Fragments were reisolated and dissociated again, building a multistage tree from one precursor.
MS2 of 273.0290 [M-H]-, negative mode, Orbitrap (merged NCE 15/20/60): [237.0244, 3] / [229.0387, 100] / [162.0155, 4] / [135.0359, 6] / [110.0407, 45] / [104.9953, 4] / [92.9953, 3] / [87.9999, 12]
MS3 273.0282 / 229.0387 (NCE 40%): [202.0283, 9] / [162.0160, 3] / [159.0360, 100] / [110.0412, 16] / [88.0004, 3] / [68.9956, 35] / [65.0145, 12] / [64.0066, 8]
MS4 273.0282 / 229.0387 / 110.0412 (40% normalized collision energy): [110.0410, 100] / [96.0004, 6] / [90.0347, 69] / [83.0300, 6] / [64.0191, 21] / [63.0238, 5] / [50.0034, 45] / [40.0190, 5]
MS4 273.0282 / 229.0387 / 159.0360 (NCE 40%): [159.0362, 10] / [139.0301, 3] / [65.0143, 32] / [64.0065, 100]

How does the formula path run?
C11H5F4N2O2-, minus CO2 gives C10H5F4N2-, minus CHF3 gives C9H4FN2-
1. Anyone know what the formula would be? C11H6F4N2O2
2. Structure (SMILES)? O=C(O)c1cnn(-c2ccc(F)cc2)c1C(F)(F)F
